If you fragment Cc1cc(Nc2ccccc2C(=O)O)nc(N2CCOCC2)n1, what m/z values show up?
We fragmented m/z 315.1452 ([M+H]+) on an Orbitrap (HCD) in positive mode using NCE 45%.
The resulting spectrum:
STRONG [> 30 %]	253.108 256.108 297.135
MEDIUM [5–30 %]	144.045 162.055 185.071 212.082 315.146
WEAK [≤ 5 %]	70.065 211.087 228.077
